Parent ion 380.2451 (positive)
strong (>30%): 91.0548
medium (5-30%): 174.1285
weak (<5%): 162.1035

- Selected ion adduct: [M+H]+
- Possible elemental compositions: C22H29N5O (+1.6 ppm), C18H35ClFN3O2 (-6.2 ppm), C19H39ClNO2P (-7.6 ppm); 24 CHNOPSFCl formulas within 10 ppm
- What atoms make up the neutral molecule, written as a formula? C22H29N5O
- Identify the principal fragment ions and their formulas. 174.1285 C12H16N+; 91.0548 C7H7+
- Marker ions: 91.0548 = benzyl/tropylium
- Annotation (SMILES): O=C(NCc1nnc(C2CC2)n1C1CC1)C1CCCCN1Cc1ccccc1
- Instrument: Bruker timsTOF Pro 2
- Energy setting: 60 eV
- Collision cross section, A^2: 191.3
